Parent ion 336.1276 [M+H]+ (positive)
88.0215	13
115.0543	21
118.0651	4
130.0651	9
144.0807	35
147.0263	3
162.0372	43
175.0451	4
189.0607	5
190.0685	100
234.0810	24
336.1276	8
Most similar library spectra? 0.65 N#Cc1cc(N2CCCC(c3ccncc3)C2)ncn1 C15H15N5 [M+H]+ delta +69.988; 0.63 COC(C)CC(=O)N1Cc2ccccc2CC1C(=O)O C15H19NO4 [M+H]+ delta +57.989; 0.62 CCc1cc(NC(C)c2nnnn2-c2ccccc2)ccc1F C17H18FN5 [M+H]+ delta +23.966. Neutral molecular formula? C18H17N5S. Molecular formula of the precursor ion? C18H18N5S+. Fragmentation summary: 234.0810 C10H12N5S+; 190.0685 C11H12NS+; 189.0607 C11H11NS+; 144.0807 C10H10N+; 130.0651 C9H8N+; 115.0543 C9H7+; 88.0215 C3H6NS+. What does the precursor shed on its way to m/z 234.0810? C8H6. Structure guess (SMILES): C(#Cc1ccccc1)CNCCSc1nnnn1-c1ccccc1. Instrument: Orbitrap ID-X. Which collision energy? NCE 15%.
